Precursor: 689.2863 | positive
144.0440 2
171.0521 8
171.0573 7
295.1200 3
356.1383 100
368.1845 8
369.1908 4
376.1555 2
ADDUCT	[2M+Na]+
FORMULA	C20H19N3O2
SMILES	O=C(c1ccccc1-n1cccn1)N1CCOC(c2ccccc2)C1
NAME	2-phenyl-4-[2-(1H-pyrazol-1-yl)benzoyl]morpholine
INSTRUMENT	Bruker timsTOF Pro 2
COLLISION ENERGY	60 eV
CCS	267.3
